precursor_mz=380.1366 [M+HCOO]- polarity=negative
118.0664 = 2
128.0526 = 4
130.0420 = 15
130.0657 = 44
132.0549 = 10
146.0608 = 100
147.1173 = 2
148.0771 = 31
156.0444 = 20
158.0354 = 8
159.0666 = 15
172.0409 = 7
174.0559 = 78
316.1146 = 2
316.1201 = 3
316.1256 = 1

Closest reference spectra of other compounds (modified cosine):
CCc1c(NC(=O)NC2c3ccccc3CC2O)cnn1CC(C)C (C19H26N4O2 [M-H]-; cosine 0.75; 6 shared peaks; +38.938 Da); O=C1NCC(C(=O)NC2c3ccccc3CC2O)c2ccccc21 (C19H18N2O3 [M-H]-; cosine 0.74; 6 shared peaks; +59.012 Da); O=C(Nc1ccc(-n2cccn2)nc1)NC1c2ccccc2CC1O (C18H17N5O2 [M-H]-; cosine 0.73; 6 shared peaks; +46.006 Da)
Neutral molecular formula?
C18H17N5O2
Annotate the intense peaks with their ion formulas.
316.1201 C18H14N5O-, 174.0559 C10H8NO2-, 172.0409 C10H6NO2-, 156.0444 C10H6NO-, 148.0771 C9H10NO-, 146.0608 C9H8NO-, 130.0657 C9H8N-
Compound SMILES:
O=C(Nc1cnn(-c2ccccn2)c1)NC1c2ccccc2CC1O
Which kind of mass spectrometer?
Bruker timsTOF Pro 2
Energy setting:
40 eV
Collision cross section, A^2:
195.5
